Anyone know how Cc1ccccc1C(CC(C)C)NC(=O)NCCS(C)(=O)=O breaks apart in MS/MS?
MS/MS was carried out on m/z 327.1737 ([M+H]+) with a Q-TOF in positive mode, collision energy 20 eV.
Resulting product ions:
86.0966   26 / 105.0701   675 / 119.0858   22 / 124.0430   999 / 126.0391   67 / 161.1332   271 / 167.0490   29
